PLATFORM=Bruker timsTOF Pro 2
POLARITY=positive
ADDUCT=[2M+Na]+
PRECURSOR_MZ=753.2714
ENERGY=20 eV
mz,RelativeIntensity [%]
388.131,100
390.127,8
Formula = C17H23N3O4S
Rdbe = 8
